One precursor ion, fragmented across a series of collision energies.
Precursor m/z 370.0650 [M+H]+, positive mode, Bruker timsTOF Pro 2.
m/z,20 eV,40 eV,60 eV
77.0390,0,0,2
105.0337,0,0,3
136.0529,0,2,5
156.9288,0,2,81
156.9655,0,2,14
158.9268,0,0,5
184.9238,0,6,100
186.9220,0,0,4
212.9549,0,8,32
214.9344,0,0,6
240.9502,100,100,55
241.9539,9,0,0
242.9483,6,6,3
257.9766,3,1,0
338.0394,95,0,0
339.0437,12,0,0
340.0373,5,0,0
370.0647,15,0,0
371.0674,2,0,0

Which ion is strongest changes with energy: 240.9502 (C9H6BrO3+) at the low end, 184.9238 (C6H2BrO2+) at the high end.
Formula	C16H20BrNO4
Smiles	COC1(C(C)NC(=O)c2cc(Br)c3c(c2)OCCO3)CCC1
